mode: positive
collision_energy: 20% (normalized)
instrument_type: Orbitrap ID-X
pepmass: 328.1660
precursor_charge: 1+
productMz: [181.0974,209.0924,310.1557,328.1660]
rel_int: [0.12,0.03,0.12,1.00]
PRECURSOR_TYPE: [M+H]+. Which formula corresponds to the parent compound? C18H21N3O3. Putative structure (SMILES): COc1ccc(C)cc1NC(=O)c1cc(N2CCOCC2)ccn1.
